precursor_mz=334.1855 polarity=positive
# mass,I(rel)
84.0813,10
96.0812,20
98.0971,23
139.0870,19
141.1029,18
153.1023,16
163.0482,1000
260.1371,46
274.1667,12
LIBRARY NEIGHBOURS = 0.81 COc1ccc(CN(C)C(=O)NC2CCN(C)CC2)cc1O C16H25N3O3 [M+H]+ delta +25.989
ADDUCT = [M+H]+
NEUTRAL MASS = 333.1776
CANDIDATE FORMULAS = C11H23F4N5O2 (-1.7 ppm), C14H22F3N5O (+1.7 ppm), C11H24ClN9O (-3.0 ppm), C13H26F3NO5 (+5.8 ppm); 24 CHNOPSFCl formulas within 10 ppm
FORMULA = C14H22F3N5O
SMILES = C(NC(=O)NC)C1CCCCN1Cc1cc(C(F)(F)F)nn1C
INSTRUMENT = Bruker timsTOF Pro 2
COLLISION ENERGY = 40 eV
CCS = 171.1
